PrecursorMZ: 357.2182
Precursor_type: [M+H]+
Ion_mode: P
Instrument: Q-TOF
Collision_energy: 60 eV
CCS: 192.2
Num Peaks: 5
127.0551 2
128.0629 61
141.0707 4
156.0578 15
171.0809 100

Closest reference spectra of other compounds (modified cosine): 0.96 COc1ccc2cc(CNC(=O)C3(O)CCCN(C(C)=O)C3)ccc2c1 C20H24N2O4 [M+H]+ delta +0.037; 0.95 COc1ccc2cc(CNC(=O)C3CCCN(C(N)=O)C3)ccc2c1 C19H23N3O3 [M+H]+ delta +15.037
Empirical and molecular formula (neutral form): C21H28N2O3
Determine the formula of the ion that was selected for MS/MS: C21H29N2O3+
Which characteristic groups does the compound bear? amide, alcohol, methoxy, tertiary amine, benzene ring, piperidine
Enter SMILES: COc1ccc2cc(CN3CCCC(O)(CC(=O)N(C)C)C3)ccc2c1
What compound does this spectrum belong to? 2-{3-hydroxy-1-[(6-methoxynaphthalen-2-yl)methyl]piperidin-3-yl}-N,N-dimethylacetamide
